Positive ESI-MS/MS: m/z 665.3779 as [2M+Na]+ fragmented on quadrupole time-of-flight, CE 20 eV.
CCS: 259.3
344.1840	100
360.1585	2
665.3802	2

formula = C18H27NO4
